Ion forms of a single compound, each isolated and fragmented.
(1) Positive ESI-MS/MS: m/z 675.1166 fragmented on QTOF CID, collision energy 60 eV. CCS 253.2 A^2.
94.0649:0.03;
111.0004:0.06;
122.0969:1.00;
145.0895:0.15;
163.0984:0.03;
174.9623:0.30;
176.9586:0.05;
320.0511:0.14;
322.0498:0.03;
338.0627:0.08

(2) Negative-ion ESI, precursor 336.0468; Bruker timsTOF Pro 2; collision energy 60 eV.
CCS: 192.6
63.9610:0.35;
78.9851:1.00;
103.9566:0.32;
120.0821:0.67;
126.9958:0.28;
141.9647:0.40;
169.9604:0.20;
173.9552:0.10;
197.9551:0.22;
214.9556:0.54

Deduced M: 337.0547 from 675.1166 as [2M+H]+, 337.0541 from 336.0468 as [M-H]-.
Q: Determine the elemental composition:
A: C16H16ClNO3S
Q: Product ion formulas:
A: from the [2M+H]+ precursor, 320.0511 C16H15ClNO2S+; 145.0895 C10H11N+; 122.0969 C8H12N+; 94.0649 C6H8N+
Q: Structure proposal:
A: CCc1ccc(NC(=O)CS(=O)(=O)c2ccc(Cl)cc2)cc1
